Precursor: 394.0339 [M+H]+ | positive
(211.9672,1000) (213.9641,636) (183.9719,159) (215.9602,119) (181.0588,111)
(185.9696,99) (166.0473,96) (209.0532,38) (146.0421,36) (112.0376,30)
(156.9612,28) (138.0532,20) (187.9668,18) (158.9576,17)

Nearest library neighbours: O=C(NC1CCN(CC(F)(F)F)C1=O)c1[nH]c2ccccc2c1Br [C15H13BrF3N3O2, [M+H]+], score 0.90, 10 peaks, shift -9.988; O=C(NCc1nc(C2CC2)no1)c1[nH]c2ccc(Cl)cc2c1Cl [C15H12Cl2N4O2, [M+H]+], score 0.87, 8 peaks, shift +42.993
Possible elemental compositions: C15H12Cl2F3N3O2 (+1.9 ppm), C12H16Cl2F3N3O2S (-6.7 ppm), C12H12ClF4NO7 (+7.1 ppm); 200 CHNOPSFCl formulas within 10 ppm
Neutral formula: C15H12Cl2F3N3O2
What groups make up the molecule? amide; lactam; benzene ring; indole; trifluoromethyl; aryl chloride
2D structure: O=C(NC1CCN(CC(F)(F)F)C1=O)c1[nH]c2ccc(Cl)cc2c1Cl
Identified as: 3,5-dichloro-N-[2-oxo-1-(2,2,2-trifluoroethyl)pyrrolidin-3-yl]-1H-indole-2-carboxamide
Which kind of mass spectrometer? Bruker timsTOF Pro 2
Collision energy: 40 eV
CCS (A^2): 184.5
